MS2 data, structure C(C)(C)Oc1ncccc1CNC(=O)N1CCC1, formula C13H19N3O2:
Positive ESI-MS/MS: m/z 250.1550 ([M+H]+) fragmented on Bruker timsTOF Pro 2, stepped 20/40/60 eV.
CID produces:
78.035 / 4
80.050 / 24
108.045 / 100
150.092 / 13
151.051 / 17
208.109 / 6
